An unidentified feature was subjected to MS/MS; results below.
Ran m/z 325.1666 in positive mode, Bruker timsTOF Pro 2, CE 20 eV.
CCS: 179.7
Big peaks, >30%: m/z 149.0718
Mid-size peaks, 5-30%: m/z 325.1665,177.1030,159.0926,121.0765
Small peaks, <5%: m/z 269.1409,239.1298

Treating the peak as [M+H]+ leaves a neutral of 325.1666 - 1.0073 = 324.1593 Da.
The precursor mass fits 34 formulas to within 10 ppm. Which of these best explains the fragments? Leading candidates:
C15H21FN4O3 -1.4 ppm, 96%
C18H20N4O2 +2.2 ppm, 100%
C16H25N2O3P -2.9 ppm, 97%
C13H21ClN8 +4.8 ppm, 97%
C11H17FN10O +6.9 ppm, 100%
Rather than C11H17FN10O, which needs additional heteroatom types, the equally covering C18H20N4O2 is selected (+2.2 ppm, RDBE 11).
Here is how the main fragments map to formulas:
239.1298 C14H15N4+, loss of C4H6O2
177.1030 C10H13N2O+, loss of C8H8N2O
159.0926 C10H11N2+, loss of C8H10N2O2
149.0718 C8H9N2O+, loss of C10H12N2O
121.0765 C7H9N2+, loss of C11H12N2O2
Which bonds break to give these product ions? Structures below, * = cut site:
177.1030 *N1CC(C)C(=O)Nc2ccccc21
149.0718 *C(=O)C1CC1c1cnn(C)c1
121.0765 *C1CC1c1cnn(C)c1
The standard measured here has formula C18H20N4O2 and structure CC1CN(C(=O)C2CC2c2cnn(C)c2)c2ccccc2NC1=O.
